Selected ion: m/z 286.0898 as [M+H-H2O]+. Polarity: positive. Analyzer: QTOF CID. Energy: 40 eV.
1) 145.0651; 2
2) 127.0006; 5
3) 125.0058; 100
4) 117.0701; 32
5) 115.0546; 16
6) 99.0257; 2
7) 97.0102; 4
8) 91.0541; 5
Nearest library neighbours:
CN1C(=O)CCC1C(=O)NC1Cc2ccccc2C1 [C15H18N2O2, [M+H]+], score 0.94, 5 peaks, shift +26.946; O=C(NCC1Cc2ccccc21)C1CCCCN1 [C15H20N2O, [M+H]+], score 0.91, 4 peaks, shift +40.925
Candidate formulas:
C16H17NO3S (+0.6 ppm), C9H23ClN3O2PS (-2.1 ppm), C10H23Cl2N3OS (-2.6 ppm); 45 CHNOPSFCl formulas within 10 ppm
Best-fit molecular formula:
C16H17NO3S
Name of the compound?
2-benzyl-3-[(5-methylthiophen-2-yl)formamido]propanoic acid
Give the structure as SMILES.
Cc1ccc(C(=O)NCC(Cc2ccccc2)C(=O)O)s1
